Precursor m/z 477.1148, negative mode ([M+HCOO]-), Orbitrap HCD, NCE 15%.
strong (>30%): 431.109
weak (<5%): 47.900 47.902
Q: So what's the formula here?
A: C21H19ClF2N4O2
Q: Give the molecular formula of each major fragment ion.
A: 431.109 C21H18ClF2N4O2-
Q: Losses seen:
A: CH2O2 (formic acid from the adduct) to 431.109
Q: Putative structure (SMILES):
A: O=C(CN1CCC2(CC1)N=C(c1cccc(F)c1)C(=O)N2)Nc1ccc(F)c(Cl)c1
